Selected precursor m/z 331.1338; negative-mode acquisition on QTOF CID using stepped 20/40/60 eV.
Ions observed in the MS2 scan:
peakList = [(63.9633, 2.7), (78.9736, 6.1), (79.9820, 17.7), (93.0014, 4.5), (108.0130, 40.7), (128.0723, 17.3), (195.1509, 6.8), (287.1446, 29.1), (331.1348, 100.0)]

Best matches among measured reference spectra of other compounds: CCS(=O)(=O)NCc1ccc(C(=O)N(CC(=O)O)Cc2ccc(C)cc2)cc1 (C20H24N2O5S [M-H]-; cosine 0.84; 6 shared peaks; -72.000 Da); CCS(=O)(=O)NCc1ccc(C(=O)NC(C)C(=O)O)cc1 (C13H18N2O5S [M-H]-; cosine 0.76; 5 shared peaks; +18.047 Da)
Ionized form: [M-H]-
Candidate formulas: C13H22FN4O3P (-0.8 ppm), C14H24N2O5S (+1.5 ppm), C13H27F2O3PS (+7.3 ppm), C16H22F2O5 (-7.4 ppm); 56 CHNOPSFCl formulas within 10 ppm
Give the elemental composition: C14H24N2O5S
Can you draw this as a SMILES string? CCS(=O)(=O)N1CCC(C(=O)N2CCCC(C(=O)O)C2)CC1
